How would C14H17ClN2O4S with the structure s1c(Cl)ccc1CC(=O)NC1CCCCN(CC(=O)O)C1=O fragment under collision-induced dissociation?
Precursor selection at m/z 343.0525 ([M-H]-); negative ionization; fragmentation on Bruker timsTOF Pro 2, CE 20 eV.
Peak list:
INTENSE, >30% at m/z 307.0770 / 343.0531.
MODERATE, 5-30% at m/z 185.0933 / 263.0870.
FAINT, <5% at m/z 140.0711 / 235.0918 / 299.0637.
CCS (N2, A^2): 176.5
